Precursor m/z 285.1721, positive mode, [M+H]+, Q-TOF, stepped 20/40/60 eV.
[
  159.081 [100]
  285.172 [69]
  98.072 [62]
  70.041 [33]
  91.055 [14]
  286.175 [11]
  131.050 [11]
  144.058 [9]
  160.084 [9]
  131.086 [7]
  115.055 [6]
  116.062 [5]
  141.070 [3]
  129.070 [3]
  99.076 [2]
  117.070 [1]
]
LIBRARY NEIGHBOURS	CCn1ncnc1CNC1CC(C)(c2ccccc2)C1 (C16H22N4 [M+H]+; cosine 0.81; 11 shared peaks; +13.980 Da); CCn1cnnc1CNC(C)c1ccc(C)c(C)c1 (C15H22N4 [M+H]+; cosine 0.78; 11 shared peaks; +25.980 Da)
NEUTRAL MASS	284.1637
FORMULA	C16H20N4O
FRAGMENTS	159.081 C11H11O+; 131.086 C10H11+; 131.050 C9H7O+; 116.062 C9H8+; 115.055 C9H7+; 98.072 C4H8N3+; 91.055 C7H7+; 70.041 C2H4N3+
SMILES	CCn1nncc1CNC(C)c1oc2ccccc2c1C
NAME	[(1-ethyl-1H-1,2,3-triazol-5-yl)methyl][1-(3-methyl-1-benzofuran-2-yl)ethyl]amine
